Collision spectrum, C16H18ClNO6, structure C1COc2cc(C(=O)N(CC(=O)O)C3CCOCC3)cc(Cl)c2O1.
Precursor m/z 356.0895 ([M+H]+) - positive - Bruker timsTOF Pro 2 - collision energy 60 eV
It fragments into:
Big peaks (>30%): 112.980, 140.975, 169.006, 197.002. Mid-size peaks (5-30%): 113.016. Small peaks (<5%): 170.985.
Collision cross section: 180.0
